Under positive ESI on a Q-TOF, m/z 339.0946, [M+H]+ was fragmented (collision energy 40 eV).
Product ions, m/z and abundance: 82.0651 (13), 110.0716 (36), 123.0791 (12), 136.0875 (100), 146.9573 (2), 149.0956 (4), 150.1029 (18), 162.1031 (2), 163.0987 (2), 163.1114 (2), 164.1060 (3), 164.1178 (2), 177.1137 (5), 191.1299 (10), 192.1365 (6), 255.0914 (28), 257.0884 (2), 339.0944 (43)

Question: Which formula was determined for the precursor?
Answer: C14H19N4O2S2+
Question: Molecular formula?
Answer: C14H18N4O2S2
Question: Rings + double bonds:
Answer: 8
Question: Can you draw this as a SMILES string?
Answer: n1nc(C2CCN(S(=O)(=O)c3cccs3)CC2)n2c1CCC2
